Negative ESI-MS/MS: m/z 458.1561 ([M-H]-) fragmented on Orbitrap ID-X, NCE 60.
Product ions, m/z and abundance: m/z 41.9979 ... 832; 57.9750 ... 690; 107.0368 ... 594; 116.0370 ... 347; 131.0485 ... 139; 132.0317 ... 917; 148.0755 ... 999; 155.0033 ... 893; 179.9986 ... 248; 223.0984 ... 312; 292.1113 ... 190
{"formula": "C23H29N3O3S2", "name": "N-({4-[cyclohexyl(methyl)sulfamoyl]phenyl}carbamothioyl)-3-phenylpropanamide", "smiles": "CN(C1CCCCC1)S(=O)(=O)c1ccc(NC(=S)NC(=O)CCc2ccccc2)cc1"}
